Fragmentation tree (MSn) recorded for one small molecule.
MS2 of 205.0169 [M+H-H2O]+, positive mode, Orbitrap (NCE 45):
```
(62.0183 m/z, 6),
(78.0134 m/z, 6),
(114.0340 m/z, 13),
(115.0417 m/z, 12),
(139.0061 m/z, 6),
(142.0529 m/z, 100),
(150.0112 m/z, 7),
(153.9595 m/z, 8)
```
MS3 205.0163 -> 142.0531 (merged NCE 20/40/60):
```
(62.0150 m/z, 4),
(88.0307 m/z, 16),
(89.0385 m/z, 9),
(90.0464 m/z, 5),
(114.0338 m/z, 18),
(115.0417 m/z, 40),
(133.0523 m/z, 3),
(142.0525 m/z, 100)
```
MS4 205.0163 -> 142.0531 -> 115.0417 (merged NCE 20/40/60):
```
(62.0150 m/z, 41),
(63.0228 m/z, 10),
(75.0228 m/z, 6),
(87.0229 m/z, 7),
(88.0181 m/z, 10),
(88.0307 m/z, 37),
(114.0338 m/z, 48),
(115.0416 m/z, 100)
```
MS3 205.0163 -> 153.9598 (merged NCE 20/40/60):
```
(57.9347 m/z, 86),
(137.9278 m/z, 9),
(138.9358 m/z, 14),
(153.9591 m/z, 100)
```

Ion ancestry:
C10H6ClN2O+ -(CClO)-> C9H6N2+ -(CHN)-> C8H5N+
1. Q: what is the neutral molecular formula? C10H7ClN2O2
2. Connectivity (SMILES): O=C(O)c1ccn(-c2ccccc2Cl)n1
